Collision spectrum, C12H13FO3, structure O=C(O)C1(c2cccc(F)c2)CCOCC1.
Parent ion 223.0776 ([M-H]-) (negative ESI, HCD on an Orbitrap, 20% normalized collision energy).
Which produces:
179.0870 ... 999 C11H12FO-
177.0713 ... 585 C11H10FO-
111.0247 ... 67
223.0768 ... 26 C12H12FO3-
163.0558 ... 25 C10H8FO-
